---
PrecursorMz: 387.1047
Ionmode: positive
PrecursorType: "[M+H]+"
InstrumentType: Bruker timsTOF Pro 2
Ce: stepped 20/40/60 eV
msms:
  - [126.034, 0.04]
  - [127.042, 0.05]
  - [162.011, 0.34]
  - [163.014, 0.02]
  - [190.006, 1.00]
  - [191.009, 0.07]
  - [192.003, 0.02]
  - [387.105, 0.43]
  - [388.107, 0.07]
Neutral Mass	386.0968
Precursor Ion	C19H20ClN4OS+
Formula	C19H19ClN4OS
Rdbe	12
Smiles	Cc1nc(N2CCN(C(=O)c3ccc(Cl)c4cccnc34)CC2)sc1C
